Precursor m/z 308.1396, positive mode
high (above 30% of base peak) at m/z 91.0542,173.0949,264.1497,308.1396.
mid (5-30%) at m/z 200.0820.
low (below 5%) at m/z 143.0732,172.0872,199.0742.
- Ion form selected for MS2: [M+H]+
- Candidate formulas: C18H17N3O2 (+0.8 ppm), C8H15F2N9O2 (+2.1 ppm), C15H18FN3O3 (-2.9 ppm), C10H21N5O4S (+2.9 ppm), C13H18ClN7 (+3.6 ppm); 16 CHNOPSFCl formulas within 5 ppm
- What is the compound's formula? C18H17N3O2
- Compound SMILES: c1ccccc1COC(=O)NNc1cc(C)nc2ccccc12
- Which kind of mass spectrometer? Orbitrap ID-X
- CE: NCE 30%
